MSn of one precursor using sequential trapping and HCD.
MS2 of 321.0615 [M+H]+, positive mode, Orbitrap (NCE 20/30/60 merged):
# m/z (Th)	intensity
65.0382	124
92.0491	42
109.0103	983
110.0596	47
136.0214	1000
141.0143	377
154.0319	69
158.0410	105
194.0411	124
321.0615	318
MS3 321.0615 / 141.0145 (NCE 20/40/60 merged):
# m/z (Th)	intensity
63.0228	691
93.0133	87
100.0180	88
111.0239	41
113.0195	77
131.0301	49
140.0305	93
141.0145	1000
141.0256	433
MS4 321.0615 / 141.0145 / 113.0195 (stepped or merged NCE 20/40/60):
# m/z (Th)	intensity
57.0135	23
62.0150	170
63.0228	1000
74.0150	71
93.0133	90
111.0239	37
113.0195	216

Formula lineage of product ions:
C14H11F2N4OS+, minus C7H8N4S gives C7H3F2O+, minus CO gives C6H3F2+
1. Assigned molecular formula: C14H10F2N4OS
2. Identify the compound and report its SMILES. O=C(NCc1cn(-c2ccsc2)nn1)c1c(F)cccc1F
